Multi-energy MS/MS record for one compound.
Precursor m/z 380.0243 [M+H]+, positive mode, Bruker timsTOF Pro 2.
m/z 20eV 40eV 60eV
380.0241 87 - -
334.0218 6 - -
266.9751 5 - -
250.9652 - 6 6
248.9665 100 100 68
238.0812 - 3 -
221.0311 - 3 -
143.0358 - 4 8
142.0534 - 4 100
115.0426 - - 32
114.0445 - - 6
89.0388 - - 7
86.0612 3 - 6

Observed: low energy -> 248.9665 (C10H6BrN2O+) base peak; high energy -> 142.0534 (C9H6N2+) base peak.
FRAGMENTS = 248.9665 C10H6BrN2O+; 142.0534 C9H6N2+
FORMULA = C15H14BrN3O4
SMILES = O=C(O)C1CN(C(=O)c2ccn(-c3cccc(Br)c3)n2)CCO1
